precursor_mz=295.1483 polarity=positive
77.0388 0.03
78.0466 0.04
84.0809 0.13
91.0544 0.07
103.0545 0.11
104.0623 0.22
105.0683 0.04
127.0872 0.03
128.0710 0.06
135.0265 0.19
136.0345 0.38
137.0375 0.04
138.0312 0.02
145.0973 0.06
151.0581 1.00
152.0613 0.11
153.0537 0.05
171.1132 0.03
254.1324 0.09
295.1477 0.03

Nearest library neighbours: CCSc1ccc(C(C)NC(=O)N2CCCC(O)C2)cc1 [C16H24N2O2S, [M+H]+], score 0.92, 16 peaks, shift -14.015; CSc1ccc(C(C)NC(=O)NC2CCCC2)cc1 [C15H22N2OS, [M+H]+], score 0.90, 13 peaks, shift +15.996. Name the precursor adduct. [M+H]+. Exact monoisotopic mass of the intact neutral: 294.1402. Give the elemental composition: C15H22N2O2S. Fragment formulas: 151.0581 C9H11S+, 136.0345 C8H8S+, 104.0623 C8H8+. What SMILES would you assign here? CSc1ccc(C(C)NC(=O)N2CCC(C)(O)C2)cc1. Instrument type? Bruker timsTOF Pro 2. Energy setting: 20/40/60 eV combined. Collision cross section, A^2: 174.7.
